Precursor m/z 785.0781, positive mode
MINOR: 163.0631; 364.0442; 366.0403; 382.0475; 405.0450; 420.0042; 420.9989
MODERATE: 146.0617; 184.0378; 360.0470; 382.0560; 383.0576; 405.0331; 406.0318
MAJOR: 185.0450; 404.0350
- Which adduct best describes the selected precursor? [2M+Na]+
- Theoretical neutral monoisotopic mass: 381.0453
- Provide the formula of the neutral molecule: C15H15N3O5S2
- Annotated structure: CC(=O)Nc1nc(C)c(S(=O)(=O)N2CCc3cccc(C(=O)O)c32)s1
- Instrument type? Bruker timsTOF Pro 2
- Collision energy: 20/40/60 eV combined
- CCS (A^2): 257.7
